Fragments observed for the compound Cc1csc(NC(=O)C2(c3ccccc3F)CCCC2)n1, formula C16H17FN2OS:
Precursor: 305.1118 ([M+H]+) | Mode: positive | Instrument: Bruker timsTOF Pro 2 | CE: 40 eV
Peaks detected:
m/z	height
109.045	100
115.033	9
163.092	29
Collision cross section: 168.6
